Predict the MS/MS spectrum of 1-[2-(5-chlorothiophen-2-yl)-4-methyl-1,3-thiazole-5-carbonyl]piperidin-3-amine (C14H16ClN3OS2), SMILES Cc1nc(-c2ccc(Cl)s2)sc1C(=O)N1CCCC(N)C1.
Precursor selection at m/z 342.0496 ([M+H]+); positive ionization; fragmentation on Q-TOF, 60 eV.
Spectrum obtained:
{"mz": [172.9286, 70.9953, 213.9555, 143.9672, 241.9509, 137.9592, 82.0653, 128.9567, 136.9522, 70.0654, 84.0805], "RelativeIntensity": [100, 71, 52, 19, 9, 8, 7, 6, 6, 3, 3], "ion": ["", "", "C8H5ClNS2+", "", "C9H5ClNOS2+", "", "C5H8N+", "", "", "C4H8N+", "C5H10N+"]}
